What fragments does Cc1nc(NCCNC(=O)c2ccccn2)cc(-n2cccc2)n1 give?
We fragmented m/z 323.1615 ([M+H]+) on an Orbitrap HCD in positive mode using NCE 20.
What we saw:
mass: 149.0710,175.0979,201.1136,305.1510,323.1615
Height: 9,4,9,35,100
